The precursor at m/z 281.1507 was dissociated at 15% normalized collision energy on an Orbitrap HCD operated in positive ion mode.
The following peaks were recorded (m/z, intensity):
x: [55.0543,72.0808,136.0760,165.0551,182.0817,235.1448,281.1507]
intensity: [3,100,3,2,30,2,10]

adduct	[M+H]+
formula	C14H20N2O4
fragments	182.0817 C9H12NO3+; 136.0760 C8H10NO+; 72.0808 C4H10N+
diagnostic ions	136.0760 = tyrosine immonium, 72.0808 = valine immonium
rdbe	6
class	Organic acids and derivatives > Carboxylic acids and derivatives > Amino acids, peptides, and analogues
smiles	CC(C)C(N)C(=O)NC(Cc1ccc(O)cc1)C(=O)O
name	Val-Tyr
